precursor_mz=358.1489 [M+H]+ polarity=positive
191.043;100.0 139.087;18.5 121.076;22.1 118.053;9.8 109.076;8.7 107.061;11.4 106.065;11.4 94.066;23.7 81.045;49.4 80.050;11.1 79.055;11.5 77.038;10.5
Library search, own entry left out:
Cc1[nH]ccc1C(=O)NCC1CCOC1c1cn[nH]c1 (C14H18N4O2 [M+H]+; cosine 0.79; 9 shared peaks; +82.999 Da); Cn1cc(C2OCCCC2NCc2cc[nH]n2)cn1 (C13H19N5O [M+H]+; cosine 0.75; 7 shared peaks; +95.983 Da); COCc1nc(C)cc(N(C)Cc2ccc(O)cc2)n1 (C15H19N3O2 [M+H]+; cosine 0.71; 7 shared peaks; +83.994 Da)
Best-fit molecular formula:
C15H18F3N5O2
Parent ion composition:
C15H19F3N5O2+
2D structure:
Cc1nn(CC(F)(F)F)cc1C(=O)NCC1CCOC1c1cn[nH]c1
Instrument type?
Bruker timsTOF Pro 2
Which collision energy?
60 eV
Collision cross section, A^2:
183.5
